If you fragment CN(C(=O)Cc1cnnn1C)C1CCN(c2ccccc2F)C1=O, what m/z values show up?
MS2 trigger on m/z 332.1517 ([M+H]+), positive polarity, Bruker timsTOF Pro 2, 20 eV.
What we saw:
96.045	21
124.052	6
209.109	13 = C11H14FN2O+
304.146	100
332.153	26 = C16H19FN5O2+
